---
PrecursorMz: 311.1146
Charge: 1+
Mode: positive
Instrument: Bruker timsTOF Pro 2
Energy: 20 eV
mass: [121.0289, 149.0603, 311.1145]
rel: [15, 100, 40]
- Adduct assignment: [M+H]+
- Candidate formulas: C10H19ClF4N2O2 (+0.7 ppm), C16H14N4O3 (+2.4 ppm), C12H20ClFN2O4 (-7.2 ppm), C13H18N4O3S (-8.5 ppm), C14H24Cl2O3 (-9.4 ppm); 44 CHNOPSFCl formulas within 10 ppm
- Formula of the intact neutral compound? C16H14N4O3
- Write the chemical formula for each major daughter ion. 149.0603 C9H9O2+; 121.0289 C7H5O2+
- What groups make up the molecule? ester; benzene ring
- Putative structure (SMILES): CCOc1ccc(C(=O)Oc2ccc(-n3cnnn3)cc2)cc1
- Molecule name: 4-(1H-1,2,3,4-tetrazol-1-yl)phenyl 4-ethoxybenzoate
